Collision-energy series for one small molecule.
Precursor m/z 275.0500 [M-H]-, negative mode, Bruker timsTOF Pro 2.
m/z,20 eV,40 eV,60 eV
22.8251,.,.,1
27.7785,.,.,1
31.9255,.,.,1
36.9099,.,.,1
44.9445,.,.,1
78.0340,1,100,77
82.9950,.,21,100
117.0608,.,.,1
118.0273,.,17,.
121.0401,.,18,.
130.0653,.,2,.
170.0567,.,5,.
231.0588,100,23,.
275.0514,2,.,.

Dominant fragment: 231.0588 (C12H11N2OS-) at low energy, 82.9950 (C4H3S-) at high energy.
Formula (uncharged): C13H12N2O3S
Which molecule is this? 5-{[1-(thiophen-3-yl)ethyl]carbamoyl}pyridine-2-carboxylic acid
2D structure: CC(NC(=O)c1ccc(C(=O)O)nc1)c1ccsc1
